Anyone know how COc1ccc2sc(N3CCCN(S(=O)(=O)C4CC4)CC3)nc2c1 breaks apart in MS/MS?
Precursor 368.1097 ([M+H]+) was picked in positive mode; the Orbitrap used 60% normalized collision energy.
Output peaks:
mid-size peaks (5–30 %):
166.0322 [C8H8NOS+], 195.0587 [C9H11N2OS+], 194.0510 [C9H10N2OS+]
big peaks (> 30 %):
83.0728 [C5H9N+], 207.0589 [C10H11N2OS+], 181.0431 [C8H9N2OS+], 82.0649 [C5H8N+], 68.0493 [C4H6N+]
